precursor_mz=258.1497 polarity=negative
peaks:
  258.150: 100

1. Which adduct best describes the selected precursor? [M-H]-
2. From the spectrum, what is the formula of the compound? C16H21NO2
3. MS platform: Orbitrap ID-X
4. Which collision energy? 20% (normalized)
